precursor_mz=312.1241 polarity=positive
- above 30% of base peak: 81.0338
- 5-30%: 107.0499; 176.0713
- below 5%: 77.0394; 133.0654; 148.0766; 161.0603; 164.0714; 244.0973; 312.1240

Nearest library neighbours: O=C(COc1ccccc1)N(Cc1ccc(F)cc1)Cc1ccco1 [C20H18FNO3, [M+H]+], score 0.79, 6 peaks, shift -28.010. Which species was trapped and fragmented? [M+H]+. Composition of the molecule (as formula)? C18H17NO4. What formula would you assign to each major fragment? 176.0713 C10H10NO2+, 161.0603 C10H9O2+, 107.0499 C7H7O+, 81.0338 C5H5O+. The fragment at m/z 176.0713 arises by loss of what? C8H8O2. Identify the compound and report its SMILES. O=C(COc1ccccc1)N(Cc1ccco1)Cc1ccco1. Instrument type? Bruker timsTOF Pro 2. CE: 20/40/60 eV combined.
